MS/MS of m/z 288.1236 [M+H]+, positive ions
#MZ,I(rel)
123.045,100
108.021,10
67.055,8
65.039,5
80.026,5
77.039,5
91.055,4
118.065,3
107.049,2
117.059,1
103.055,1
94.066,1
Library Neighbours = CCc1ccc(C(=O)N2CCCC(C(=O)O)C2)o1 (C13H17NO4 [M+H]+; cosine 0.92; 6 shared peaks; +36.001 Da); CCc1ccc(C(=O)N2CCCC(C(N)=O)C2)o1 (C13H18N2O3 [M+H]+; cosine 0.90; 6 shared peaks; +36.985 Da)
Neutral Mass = 287.1158
Formula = C16H17NO4
Fragments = 123.045 C7H7O2+, 108.021 C6H4O2+, 91.055 C7H7+, 80.026 C5H4O+, 77.039 C6H5+, 67.055 C5H7+, 65.039 C5H5+
Smiles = CCc1ccc(C(=O)Nc2ccc(CCC(=O)O)cc2)o1
Instrument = Bruker timsTOF Pro 2
Collision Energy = 60 eV
Ccs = 172.4
